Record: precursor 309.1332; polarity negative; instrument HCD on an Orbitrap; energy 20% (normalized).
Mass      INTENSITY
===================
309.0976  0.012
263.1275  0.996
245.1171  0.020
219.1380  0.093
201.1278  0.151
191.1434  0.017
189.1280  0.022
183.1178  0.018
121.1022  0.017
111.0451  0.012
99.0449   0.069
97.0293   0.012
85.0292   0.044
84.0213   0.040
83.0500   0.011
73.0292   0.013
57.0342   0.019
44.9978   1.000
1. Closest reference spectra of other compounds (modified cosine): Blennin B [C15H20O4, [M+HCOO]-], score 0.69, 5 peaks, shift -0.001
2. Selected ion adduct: [M+HCOO]-
3. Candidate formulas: C16H21FS (+0.7 ppm), C8H17FN6O3 (+1.4 ppm), C15H20O4 (-4.4 ppm); 7 CHNOPSFCl formulas within 5 ppm
4. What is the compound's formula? C15H20O4
5. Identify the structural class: Lipids and lipid-like molecules > Prenol lipids > Terpene lactones
6. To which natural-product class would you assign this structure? Terpenoids / Sesquiterpenoids
7. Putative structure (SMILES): O=C1OC2C=C(C)CCC=C(CO)CC(O)C2C1=C
8. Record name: (6Z,10E)-4-hydroxy-6-(hydroxymethyl)-10-methyl-3-methylidene-3a,4,5,8,9,11a-hexahydrocyclodeca[b]furan-2-one
9. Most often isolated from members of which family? Asteraceae
